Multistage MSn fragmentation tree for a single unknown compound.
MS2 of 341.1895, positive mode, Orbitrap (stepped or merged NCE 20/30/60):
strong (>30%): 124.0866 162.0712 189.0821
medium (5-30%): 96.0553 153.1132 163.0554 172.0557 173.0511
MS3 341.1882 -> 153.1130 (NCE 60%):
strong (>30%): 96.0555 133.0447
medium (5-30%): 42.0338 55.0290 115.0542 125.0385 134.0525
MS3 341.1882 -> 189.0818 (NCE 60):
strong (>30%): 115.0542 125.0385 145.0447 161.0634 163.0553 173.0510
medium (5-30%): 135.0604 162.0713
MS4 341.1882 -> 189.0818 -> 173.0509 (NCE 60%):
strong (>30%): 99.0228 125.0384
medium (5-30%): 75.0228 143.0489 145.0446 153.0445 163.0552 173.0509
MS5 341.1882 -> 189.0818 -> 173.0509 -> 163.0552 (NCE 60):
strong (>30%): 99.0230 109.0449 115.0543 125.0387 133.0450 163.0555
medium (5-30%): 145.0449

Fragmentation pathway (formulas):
C18H22FN6+ -(C11H9FN2)-> C7H13N4+
C18H22FN6+ -(C7H12N4)-> C11H10FN2+ -(CH4)-> C10H6FN2+
- Fragmented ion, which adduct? [M+H]+
- What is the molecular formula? C18H21FN6
- Annotation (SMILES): CCn1nc(C)c(CN2CCc3[nH]cnc3C2c2ccc(F)cc2)n1
